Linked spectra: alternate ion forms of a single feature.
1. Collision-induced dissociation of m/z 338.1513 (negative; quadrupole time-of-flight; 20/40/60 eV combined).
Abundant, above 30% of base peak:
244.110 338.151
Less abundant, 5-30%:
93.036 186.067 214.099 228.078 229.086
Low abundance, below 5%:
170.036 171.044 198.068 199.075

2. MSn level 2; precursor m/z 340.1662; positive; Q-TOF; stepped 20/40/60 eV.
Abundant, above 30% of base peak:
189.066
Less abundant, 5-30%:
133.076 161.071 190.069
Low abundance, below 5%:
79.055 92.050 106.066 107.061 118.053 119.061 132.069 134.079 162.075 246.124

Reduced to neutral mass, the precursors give 339.1586 from 338.1513 as [M-H]-; 339.1589 from 340.1662 as [M+H]+.
Formula	C19H21N3O3
Fragments	from the [M-H]- precursor, 244.110 C13H14N3O2-; 228.078 C12H10N3O2-; 214.099 C12H12N3O-; 186.067 C10H8N3O-; 93.036 C6H5O-
Smiles	C1(=O)CN(C)c2ccc(C(=O)NC(C)COc3ccccc3)cc2N1
